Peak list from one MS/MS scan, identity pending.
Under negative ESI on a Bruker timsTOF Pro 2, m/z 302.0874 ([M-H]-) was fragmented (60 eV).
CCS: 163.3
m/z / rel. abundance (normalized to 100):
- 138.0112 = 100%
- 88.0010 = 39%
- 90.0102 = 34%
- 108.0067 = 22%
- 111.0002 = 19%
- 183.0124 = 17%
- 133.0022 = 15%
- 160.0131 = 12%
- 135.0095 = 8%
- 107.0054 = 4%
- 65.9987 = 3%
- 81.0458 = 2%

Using [M-H]-, the arithmetic 302.0874 + 1.0073 gives 303.0947 Da for M.
How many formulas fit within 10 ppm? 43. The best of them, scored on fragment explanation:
C12H16F2N3O2P -0.5 ppm, 89%
C11H12F3N5O2 +1.2 ppm, 100%
C8H14ClN9O2 -4.0 ppm, 92%
C14H11F2N5O +5.0 ppm, 95%
C11H15F2N5OS -6.1 ppm, 100%
Result: C11H12F3N5O2 (+1.2 ppm, RDBE 7). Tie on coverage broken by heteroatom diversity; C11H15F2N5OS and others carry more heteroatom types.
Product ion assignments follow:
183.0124 C6HF2N4O-, loss of C5H10FNO
133.0022 C4F3N2-, loss of C7H11N3O2
Fragments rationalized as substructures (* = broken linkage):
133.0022 *c1[nH]ncc1C(F)(F)F
Our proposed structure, CC(=O)NC(C)(C)c1noc(-c2[nH]ncc2C(F)(F)F)n1, matches the formula C11H12F3N5O2.
